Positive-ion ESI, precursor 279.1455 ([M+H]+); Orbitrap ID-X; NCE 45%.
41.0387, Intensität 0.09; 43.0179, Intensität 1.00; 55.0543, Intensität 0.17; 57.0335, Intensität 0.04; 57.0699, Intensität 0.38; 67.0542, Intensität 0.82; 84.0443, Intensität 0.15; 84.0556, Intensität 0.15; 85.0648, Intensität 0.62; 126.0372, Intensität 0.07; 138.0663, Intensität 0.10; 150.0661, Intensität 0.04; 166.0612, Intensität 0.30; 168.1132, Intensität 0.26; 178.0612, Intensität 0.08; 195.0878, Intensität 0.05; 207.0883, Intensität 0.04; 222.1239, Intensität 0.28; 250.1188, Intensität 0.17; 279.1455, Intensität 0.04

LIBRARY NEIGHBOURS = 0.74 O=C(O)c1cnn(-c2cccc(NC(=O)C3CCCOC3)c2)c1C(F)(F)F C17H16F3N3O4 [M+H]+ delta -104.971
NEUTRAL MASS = 278.1379
FORMULA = C13H18N4O3
PRECURSOR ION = C13H19N4O3+
GROUPS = amide, lactam, pyrazole
SMILES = O=C1CC(C(=O)Nc2cnn(CC3CCCO3)c2)CN1
